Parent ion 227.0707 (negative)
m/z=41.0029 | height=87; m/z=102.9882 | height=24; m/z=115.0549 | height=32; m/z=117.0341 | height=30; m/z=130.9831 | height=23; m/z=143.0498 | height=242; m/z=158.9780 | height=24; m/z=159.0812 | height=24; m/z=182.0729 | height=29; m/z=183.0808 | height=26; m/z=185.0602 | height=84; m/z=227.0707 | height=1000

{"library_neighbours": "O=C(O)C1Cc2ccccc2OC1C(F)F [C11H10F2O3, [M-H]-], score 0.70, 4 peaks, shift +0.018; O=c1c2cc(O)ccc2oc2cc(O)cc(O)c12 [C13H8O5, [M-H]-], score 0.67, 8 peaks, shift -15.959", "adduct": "[M-H]-", "candidate_formulas": "C6H16N2O5S (-0.1 ppm), C9H13ClN4O (+0.8 ppm), C14H12O3 (-2.9 ppm), C7H9FN6O2 (+3.8 ppm); 9 CHNOPSFCl formulas within 5 ppm", "formula": "C14H12O3", "class": "Phenylpropanoids and polyketides / Stilbenes", "np_class": "Shikimates and Phenylpropanoids > Stilbenoids > Monomeric stilbenes", "smiles": "Oc1ccc(C=Cc2cc(O)cc(O)c2)cc1", "name": "resveratrol", "reported_from": "Vitis vinifera, Gnetum gnemon, among others", "instrument": "Orbitrap ID-X", "collision_energy": "stepped or merged NCE 20/45/60"}
